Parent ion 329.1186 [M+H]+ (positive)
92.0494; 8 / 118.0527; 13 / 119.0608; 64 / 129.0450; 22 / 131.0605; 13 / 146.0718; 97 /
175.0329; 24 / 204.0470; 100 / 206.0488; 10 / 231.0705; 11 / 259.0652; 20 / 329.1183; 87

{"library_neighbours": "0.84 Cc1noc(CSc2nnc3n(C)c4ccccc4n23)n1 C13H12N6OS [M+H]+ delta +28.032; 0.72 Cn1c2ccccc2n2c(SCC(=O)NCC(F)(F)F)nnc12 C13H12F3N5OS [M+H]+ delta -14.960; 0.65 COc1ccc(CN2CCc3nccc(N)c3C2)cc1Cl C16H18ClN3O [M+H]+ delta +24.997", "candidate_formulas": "C11H18F6O4 (+1.2 ppm), C15H16N6OS (+2.1 ppm), C14H26ClFOS2 (+4.8 ppm), C10H22FN4O3PS (-6.4 ppm), C19H18ClFN2 (-8.9 ppm); 66 CHNOPSFCl formulas within 10 ppm", "formula": "C15H16N6OS", "fragments": "231.0705 C11H11N4S+", "rdbe": "11", "smiles": "n1(C)c2ccccc2n2c(SC(C)c3nc(CC)no3)nnc12", "instrument": "Bruker timsTOF Pro 2", "collision_energy": "stepped 20/40/60 eV", "ccs": "174.0"}
